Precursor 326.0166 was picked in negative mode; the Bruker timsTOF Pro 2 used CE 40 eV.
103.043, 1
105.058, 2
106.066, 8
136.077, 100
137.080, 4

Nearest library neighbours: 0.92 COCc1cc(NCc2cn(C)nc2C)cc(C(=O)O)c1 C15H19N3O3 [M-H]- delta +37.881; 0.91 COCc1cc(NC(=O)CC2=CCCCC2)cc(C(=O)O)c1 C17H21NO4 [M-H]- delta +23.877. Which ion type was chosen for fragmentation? [M-H]-. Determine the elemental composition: C13H13NO5S2. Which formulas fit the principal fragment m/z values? 136.077 C8H10NO-, 106.066 C7H8N-. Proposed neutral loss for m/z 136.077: C5H2O4S2. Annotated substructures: carboxylic acid, methoxy, aniline nitrogen, sulfonamide, benzene ring, thiophene. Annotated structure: COCc1cccc(NS(=O)(=O)c2cc(C(=O)O)cs2)c1.
